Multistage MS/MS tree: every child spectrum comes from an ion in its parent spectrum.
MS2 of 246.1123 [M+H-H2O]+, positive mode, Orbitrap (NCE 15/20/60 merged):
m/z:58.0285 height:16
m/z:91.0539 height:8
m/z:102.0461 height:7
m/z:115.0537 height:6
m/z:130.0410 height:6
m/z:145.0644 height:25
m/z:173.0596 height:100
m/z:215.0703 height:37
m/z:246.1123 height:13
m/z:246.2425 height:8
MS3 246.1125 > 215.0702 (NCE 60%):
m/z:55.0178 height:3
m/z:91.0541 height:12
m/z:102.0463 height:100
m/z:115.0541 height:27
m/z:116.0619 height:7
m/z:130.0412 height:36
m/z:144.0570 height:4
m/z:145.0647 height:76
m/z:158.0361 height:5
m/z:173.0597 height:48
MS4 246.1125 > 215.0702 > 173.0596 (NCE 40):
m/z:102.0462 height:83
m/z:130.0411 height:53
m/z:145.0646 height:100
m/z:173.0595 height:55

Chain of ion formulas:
C14H16NO3+ -(CH5N)-> C13H11O3+ -(C2H2O)-> C11H9O2+
- Provide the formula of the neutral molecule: C14H17NO4
- Connectivity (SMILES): OC(=O)C1CCC(=O)N(C)C1c1ccc(OC)cc1
